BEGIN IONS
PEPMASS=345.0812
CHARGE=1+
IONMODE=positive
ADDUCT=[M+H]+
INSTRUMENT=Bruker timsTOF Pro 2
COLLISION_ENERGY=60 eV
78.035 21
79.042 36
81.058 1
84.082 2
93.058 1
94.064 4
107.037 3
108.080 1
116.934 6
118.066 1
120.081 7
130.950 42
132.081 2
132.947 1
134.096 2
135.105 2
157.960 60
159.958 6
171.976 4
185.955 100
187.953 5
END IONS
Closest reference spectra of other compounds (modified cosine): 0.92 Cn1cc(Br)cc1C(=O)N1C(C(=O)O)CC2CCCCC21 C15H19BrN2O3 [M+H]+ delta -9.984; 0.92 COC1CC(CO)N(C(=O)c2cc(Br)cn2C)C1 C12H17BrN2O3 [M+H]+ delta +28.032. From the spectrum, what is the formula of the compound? C14H21BrN2O3. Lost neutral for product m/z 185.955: C8H17NO2. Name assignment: 4-(4-bromo-1-methyl-1H-pyrrole-2-carbonyl)-6-(methoxymethyl)-2,2-dimethylmorpholine. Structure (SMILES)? COCC1CN(C(=O)c2cc(Br)cn2C)CC(C)(C)O1.
